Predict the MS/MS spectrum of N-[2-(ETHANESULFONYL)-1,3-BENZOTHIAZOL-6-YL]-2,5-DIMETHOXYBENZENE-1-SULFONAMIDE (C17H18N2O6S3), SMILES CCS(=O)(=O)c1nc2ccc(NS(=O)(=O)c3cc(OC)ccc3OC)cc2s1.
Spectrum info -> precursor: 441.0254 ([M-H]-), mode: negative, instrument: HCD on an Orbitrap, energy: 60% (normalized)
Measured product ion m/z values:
productMz = [347.0162, 320.0052, 283.0538, 269.0378, 255.0226, 254.0149, 253.0431, 253.0071, 242.0276, 238.0203, 237.0123, 227.0036, 221.0358, 213.9961, 149.0170, 148.0092, 147.0015, 121.0289, 93.0009, 57.9751]
rel_int = [100, 15, 20, 20, 65, 89, 26, 46, 20, 22, 14, 36, 14, 29, 27, 32, 34, 45, 18, 48]
label = ["C15H11N2O4S2-", "C14H10NO4S2-", "", "", "", "", "", "", "", "", "", "", "", "", "C7H5N2S-", "C7H4N2S-", "C7H3N2S-", "C7H5O2-", "C2H5O2S-", ""]
